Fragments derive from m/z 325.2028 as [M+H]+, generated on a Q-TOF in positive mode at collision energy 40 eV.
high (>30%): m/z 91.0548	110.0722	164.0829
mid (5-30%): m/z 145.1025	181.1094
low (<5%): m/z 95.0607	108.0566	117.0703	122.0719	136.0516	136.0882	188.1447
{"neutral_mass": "324.1950", "precursor_ion": "C19H25N4O+", "formula": "C19H24N4O", "smiles": "C1CN(c2cnn(C)c2)C(=O)C1NC1CCCC1c1ccccc1"}
